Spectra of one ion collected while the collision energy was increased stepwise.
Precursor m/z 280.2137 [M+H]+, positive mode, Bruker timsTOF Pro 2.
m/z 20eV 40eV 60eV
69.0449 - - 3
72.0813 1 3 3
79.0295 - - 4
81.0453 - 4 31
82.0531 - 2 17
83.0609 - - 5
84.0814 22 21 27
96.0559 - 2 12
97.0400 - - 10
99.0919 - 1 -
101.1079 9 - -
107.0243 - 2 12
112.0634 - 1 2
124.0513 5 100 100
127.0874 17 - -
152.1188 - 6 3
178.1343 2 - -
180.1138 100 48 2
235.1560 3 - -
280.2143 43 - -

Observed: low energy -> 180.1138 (C9H14N3O+) base peak; high energy -> 124.0513 (C5H6N3O+) base peak.
Formula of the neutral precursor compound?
C14H25N5O
Elucidated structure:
CCCCn1ncc(NC(=O)N2CC(N(C)C)C2)c1C
